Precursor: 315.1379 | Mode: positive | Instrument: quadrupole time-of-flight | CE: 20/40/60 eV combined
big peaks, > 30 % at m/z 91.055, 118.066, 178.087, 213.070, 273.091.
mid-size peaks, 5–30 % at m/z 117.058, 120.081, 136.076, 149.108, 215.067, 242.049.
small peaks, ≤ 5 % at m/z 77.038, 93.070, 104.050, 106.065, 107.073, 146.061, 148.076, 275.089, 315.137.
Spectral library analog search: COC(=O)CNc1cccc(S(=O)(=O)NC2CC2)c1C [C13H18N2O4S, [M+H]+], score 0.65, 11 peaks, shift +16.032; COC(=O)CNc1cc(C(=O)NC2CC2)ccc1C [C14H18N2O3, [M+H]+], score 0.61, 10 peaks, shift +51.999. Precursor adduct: [M+H]+. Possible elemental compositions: C14H22N2O4S (+1.9 ppm), C12H27O5PS (-3.4 ppm), C10H15F5N6 (+8.9 ppm); 47 CHNOPSFCl formulas within 10 ppm. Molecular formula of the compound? C14H22N2O4S. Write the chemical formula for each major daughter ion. 273.091 C11H17N2O4S+; 213.070 C9H13N2O2S+; 178.087 C10H12NO2+; 118.066 C8H8N+; 91.055 C7H7+. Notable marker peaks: 77.038 = phenyl. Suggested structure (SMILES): COC(=O)CNc1cc(S(=O)(=O)N(C)C(C)C)ccc1C.
